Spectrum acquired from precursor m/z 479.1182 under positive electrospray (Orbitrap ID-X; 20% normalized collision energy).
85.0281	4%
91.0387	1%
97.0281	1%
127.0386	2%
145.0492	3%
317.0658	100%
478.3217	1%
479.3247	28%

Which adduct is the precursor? [M+H]+. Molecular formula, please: C22H22O12. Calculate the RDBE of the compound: 12.
